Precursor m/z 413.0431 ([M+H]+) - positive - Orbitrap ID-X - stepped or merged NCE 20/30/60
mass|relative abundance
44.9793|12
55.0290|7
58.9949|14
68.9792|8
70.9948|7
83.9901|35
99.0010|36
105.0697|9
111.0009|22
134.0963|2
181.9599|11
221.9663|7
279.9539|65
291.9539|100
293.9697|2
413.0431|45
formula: C19H17BrN4S
groups: secondary amine; benzene ring; thiazole; aryl bromide
smiles: Brc1ccc(-c2nnc3sc(CNCCc4ccccc4)cn23)cc1
